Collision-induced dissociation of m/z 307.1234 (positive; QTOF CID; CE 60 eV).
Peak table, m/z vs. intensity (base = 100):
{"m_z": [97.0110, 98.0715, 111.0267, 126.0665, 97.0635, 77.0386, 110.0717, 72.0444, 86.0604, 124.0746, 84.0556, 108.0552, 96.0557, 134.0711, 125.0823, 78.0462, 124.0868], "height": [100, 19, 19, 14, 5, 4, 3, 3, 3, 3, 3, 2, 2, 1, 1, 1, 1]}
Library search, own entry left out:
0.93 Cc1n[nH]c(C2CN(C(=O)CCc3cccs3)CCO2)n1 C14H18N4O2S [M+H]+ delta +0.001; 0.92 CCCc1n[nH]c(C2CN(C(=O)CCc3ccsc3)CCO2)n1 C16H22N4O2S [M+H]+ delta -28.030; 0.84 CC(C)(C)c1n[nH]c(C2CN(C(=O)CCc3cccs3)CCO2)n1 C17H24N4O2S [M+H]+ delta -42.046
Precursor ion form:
[M+H]+
Formula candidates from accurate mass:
C14H15F5N2 (+1.9 ppm), C12H12F2N8 (+2.7 ppm), C14H18N4O2S (+3.5 ppm), C12H20FN2O4P (+5.4 ppm), C9H16F2N8S (-8.3 ppm); 44 CHNOPSFCl formulas within 10 ppm
Predicted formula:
C14H18N4O2S
What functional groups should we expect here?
amide, morpholine, thiophene
Enter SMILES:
n1[nH]c(C2CN(C(=O)CCc3ccsc3)CCO2)nc1C
